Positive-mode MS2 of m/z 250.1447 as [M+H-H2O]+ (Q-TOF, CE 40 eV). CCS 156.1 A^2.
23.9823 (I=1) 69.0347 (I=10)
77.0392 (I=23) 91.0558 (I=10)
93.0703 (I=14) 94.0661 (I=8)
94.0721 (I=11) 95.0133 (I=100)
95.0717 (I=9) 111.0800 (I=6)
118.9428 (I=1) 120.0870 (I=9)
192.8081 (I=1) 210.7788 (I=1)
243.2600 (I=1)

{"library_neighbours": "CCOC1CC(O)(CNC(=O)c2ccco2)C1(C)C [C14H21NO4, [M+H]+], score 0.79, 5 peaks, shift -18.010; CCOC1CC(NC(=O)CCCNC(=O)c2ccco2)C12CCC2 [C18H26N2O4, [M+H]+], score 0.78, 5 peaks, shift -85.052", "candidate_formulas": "C15H17N5 (-1.5 ppm), C14H21NO4 (+3.5 ppm), C12H26FNS2 (-4.0 ppm), C9H22ClN5O2 (+6.7 ppm); 13 CHNOPSFCl formulas within 10 ppm", "formula": "C14H21NO4", "smiles": "CCOC1CC(O)(CNC(=O)c2ccoc2)C1(C)C", "name": "N-[(3-ethoxy-1-hydroxy-2,2-dimethylcyclobutyl)methyl]furan-3-carboxamide"}
